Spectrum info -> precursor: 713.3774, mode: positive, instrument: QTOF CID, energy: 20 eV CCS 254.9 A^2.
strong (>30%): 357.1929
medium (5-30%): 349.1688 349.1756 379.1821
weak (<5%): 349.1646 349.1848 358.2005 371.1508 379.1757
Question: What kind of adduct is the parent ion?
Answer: [2M+H]+
Question: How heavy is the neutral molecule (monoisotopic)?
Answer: 356.1848
Question: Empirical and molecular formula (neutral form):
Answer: C19H24N4O3
Question: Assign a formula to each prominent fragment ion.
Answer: 357.1929 C19H25N4O3+
Question: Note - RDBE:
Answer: 10
